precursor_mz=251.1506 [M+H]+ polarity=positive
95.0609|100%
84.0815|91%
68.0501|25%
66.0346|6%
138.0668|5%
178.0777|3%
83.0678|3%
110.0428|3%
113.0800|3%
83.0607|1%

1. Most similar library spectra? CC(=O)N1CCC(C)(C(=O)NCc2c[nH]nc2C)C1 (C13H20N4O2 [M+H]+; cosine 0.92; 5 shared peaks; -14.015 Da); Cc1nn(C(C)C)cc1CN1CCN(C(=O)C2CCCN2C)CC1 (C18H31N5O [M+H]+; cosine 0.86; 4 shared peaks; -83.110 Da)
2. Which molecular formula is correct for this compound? C12H18N4O2
3. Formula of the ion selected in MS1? C12H19N4O2+
4. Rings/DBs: 6
5. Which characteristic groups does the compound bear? amide; lactam; pyrazole
6. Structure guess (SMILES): Cc1n[nH]cc1CNC(=O)C1(C)CCCNC1=O
7. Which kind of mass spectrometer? Bruker timsTOF Pro 2
8. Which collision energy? 60 eV
9. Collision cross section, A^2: 159.5
